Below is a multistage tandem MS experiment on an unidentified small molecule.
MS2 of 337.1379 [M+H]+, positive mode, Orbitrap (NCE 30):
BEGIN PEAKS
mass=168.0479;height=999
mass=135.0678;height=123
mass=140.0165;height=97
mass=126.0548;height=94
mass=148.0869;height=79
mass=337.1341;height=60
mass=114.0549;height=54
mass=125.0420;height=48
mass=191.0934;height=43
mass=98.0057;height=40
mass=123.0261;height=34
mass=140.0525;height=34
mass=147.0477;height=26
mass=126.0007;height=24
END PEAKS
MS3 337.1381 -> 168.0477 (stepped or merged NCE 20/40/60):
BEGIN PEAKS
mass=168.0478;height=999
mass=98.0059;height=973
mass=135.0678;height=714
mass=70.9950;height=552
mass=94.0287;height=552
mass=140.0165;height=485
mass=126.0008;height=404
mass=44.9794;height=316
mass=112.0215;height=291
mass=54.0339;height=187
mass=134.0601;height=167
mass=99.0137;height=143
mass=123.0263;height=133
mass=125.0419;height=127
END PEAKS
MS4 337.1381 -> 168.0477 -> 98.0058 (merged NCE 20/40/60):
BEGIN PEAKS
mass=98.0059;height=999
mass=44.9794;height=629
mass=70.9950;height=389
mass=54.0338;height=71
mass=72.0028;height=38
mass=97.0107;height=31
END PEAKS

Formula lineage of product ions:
C17H22FN2O2S+ -(C9H12FNO)-> C8H10NOS+ -(C4H6O)-> C4H4NS+
1. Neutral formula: C17H21FN2O2S
2. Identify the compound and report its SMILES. CC(O)(CNCc1cnc(C2CCCO2)s1)c1ccc(F)cc1
